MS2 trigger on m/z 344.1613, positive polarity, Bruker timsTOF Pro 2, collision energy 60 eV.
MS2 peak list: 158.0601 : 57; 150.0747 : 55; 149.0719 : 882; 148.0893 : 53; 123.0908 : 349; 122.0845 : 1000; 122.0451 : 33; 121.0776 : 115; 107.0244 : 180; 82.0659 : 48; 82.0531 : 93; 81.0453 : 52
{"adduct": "[M+H]+", "formula": "C18H21N3O4", "precursor_ion": "C18H22N3O4+", "groups": "carboxylic acid, amide, methoxy, benzene ring, imidazole", "smiles": "COc1cccc(CC(NC(=O)c2cnc3n2CCCC3)C(=O)O)c1"}
